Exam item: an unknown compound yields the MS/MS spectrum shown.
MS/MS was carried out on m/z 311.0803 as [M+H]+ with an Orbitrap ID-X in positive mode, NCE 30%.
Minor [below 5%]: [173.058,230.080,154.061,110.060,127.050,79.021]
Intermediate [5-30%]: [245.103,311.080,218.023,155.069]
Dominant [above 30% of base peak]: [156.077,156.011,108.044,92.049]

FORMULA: C12H14N4O4S
SMILES: COc1cc(NS(=O)(=O)c2ccc(N)cc2)nc(OC)n1
NAME: sulfadimethoxine
